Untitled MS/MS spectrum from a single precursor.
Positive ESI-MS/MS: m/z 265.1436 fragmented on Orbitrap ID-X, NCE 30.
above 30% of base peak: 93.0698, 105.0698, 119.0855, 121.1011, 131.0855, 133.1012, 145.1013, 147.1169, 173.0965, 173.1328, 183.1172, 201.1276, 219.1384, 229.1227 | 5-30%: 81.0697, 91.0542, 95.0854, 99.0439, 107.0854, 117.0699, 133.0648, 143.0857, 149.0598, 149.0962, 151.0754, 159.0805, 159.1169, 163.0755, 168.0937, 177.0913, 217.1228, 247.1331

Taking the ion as [M+H]+, the neutral mass is 265.1436 - 1.0073 = 264.1363 Da.
Tolerance 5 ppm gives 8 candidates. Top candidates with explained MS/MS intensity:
C15H20O4 +0.6 ppm, 93%
C8H20N6O2S -2.0 ppm, 24%
C16H16N4 -4.4 ppm, 67%
C9H21N4O3P +4.5 ppm, 62%
Note: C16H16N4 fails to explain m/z 201.1276, but C15H20O4 accounts for it as C14H17O+.
best_formula=C15H20O4 ppm_error=+0.6 rdbe=6
Key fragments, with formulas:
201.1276 C14H17O+, loss of CH4O3
173.1328 C13H17+, loss of C2H4O4
147.1169 C11H15+, loss of C4H6O4
145.1013 C11H13+, loss of C4H8O4
131.0855 C10H11+, loss of C5H10O4
121.1011 C9H13+, loss of C6H8O4
119.0855 C9H11+, loss of C6H10O4
The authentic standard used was (4R)-3-methylidene-4-[(E)-3-methyl-4-(4-methyl-5-oxooxolan-2-yl)but-2-enyl]oxolan-2-one, C15H20O4, SMILES C=C1C(=O)OCC1CC=C(C)CC1CC(C)C(=O)O1.
Biosynthetic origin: Terpenoids; Sesquiterpenoids
Most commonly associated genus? Anthemis
